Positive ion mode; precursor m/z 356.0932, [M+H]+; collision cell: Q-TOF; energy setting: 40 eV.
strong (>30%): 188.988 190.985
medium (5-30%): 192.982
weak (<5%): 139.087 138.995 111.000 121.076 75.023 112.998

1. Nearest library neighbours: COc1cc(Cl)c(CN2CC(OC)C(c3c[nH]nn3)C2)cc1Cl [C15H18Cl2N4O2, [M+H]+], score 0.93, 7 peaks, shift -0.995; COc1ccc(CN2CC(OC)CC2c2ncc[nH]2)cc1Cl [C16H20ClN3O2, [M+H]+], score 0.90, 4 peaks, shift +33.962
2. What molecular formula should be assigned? C16H19Cl2N3O2
3. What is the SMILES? COc1cc(Cl)c(CNCC2CCOC2c2cn[nH]c2)cc1Cl
4. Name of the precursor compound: [(2,5-dichloro-4-methoxyphenyl)methyl]({[(2S,3R)-2-(1H-pyrazol-4-yl)oxolan-3-yl]methyl})amine
